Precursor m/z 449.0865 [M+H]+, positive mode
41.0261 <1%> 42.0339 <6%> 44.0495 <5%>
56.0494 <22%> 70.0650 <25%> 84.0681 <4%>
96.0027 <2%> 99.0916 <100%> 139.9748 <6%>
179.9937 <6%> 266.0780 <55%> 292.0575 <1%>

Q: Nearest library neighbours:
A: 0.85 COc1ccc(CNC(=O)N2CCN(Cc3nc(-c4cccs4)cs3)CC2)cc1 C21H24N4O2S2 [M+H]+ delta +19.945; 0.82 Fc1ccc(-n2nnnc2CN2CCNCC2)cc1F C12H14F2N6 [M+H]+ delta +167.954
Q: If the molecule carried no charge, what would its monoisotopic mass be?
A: 448.0794
Q: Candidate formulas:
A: C20H21ClN4O2S2 (-0.5 ppm), C30H18Cl2 (+1.5 ppm), C21H17FO10 (-3.0 ppm); 196 CHNOPSFCl formulas within 5 ppm
Q: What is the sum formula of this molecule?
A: C20H21ClN4O2S2
Q: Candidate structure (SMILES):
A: COc1ccc(Cl)cc1NC(=O)N1CCN(Cc2nc(-c3cccs3)cs2)CC1
Q: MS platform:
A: Orbitrap ID-X, MSn scans merged into one pseudo-MS2
Q: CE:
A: merged NCE 15/20/40/60
